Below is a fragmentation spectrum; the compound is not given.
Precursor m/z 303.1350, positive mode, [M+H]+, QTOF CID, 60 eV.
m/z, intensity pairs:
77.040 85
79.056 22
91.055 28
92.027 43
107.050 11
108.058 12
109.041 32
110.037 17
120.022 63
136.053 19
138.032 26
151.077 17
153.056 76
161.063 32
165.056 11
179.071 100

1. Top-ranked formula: C16H18N2O4
2. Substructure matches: methoxy; benzene ring; pyridine
3. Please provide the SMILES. COc1ccc(NCc2cc(OC)c3c(c2)OCCO3)cn1
